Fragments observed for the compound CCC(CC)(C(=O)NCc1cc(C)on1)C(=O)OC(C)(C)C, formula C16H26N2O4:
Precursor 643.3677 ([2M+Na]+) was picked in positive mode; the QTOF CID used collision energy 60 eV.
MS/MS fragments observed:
{"msms": [[128.106,7],[135.052,45],[233.126,100],[277.116,43]]}
